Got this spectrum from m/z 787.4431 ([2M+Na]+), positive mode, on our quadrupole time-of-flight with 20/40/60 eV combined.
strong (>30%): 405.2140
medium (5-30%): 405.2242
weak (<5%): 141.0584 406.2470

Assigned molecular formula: C23H30N2O3
Groups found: amide; methoxy; tertiary amine; benzene ring; morpholine
In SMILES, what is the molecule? COCc1ccccc1CNC(=O)CN1CC(c2ccccc2)OCC1(C)C
